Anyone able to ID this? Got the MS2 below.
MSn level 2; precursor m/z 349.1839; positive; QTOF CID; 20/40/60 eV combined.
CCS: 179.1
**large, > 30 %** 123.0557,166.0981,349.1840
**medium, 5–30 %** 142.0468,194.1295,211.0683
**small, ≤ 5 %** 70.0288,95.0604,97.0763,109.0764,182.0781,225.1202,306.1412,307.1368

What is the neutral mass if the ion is [M+H]+? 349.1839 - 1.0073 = 348.1766 Da.
Taking C18H22F2N4O from the 46 candidates at 10 ppm (+1.3 ppm error, RDBE 9).
What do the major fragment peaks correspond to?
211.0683 C10H9F2N2O+, loss of C8H14N2
194.1295 C10H16N3O+, loss of C8H7F2N
166.0981 C8H12N3O+, loss of C10H11F2N
142.0468 C7H6F2N+, loss of C11H17N3O
123.0557 C6H7N2O+, loss of C12H16F2N2
97.0763 C5H9N2+, loss of C13H14F2N2O
The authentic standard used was 1-(2,4-difluorophenyl)-4-(1,3-dimethyl-1H-pyrazole-5-carbonyl)-5-methyl-1,4-diazepane, C18H22F2N4O, SMILES Fc1cc(F)ccc1N1CCC(C)N(C(=O)c2cc(C)nn2C)CC1.
